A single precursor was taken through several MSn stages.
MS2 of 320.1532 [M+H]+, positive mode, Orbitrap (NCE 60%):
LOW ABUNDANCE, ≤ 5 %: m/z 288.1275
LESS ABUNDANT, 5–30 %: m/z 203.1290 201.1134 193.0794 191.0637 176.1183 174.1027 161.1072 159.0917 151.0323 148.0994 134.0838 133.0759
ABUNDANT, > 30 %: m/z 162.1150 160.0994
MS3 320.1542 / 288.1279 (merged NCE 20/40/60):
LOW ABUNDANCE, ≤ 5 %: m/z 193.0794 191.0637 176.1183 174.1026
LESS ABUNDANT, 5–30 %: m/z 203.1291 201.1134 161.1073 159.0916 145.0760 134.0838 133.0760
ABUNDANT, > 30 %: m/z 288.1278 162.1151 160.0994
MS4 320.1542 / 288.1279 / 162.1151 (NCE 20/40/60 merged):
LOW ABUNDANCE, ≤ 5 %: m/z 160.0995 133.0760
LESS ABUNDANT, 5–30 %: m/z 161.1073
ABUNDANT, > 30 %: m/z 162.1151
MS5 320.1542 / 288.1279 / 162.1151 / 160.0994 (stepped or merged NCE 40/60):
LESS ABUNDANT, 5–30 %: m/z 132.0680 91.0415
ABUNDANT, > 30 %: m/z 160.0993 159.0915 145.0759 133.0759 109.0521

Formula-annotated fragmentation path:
C15H22N5OS+, minus CH4O gives C14H18N5S+, minus C4H4N3S gives C10H14N2+, minus H2 gives C10H12N2+
FORMULA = C15H21N5OS
SMILES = COC(C)c1nsc(NCc2ccnc(N3CCCC3)c2)n1
